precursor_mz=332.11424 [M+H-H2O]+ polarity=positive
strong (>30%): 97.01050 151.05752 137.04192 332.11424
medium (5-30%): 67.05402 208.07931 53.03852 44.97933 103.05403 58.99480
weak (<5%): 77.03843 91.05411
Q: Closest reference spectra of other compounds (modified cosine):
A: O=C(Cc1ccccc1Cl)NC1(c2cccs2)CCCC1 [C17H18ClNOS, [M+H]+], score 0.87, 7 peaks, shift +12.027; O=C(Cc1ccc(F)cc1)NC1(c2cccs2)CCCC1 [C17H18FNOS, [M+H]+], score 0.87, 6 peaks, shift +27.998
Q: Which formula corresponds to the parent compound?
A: C18H23NO2S2
Q: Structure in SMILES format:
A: CC(O)(CNC(=O)C1(c2cccs2)CCCC1)Cc1ccsc1
Q: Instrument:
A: Orbitrap ID-X, MSn scans merged into one pseudo-MS2
Q: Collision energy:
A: merged NCE 20/30/40/60
